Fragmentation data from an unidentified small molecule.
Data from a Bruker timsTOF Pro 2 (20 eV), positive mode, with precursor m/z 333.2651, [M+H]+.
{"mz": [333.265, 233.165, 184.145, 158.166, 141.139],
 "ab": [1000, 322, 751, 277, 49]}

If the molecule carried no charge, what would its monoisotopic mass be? 332.2576. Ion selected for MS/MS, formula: C19H33N4O+. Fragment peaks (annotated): 233.165 C14H21N2O+, 184.145 C9H18N3O+, 158.166 C8H20N3+, 141.139 C8H17N2+. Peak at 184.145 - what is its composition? C9H18N3O+. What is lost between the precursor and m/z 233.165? C5H12N2. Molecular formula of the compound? C19H32N4O. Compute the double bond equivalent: 6. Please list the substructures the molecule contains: tertiary amine, urea, benzene ring, piperazine. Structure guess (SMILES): Cc1cccc(C(C)CNC(=O)NC(C)CN2CCN(C)CC2)c1. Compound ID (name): 1-[2-(3-methylphenyl)propyl]-3-[1-(4-methylpiperazin-1-yl)propan-2-yl]urea.
